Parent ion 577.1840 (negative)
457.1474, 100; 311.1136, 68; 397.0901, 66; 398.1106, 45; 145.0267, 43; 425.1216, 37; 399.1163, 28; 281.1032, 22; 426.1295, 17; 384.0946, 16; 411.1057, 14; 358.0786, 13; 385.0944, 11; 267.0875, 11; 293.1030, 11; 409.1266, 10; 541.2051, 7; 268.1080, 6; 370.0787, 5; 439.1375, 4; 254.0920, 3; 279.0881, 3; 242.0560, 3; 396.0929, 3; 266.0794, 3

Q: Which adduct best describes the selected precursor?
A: [M+Cl]-
Q: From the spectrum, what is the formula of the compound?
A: C28H29F3N4O4
Q: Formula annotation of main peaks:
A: 541.2051 C28H28F3N4O4-; 145.0267 C7H4F3-
Q: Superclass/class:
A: Bipyridines and oligopyridines
Q: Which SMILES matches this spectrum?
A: Cc1ncc(NC(=O)c2cccc(C(F)(F)F)c2)cc1-c1cnc(OC2CCOCC2)c(N2CCOCC2)c1
Q: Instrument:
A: Orbitrap ID-X
Q: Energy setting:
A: NCE 60
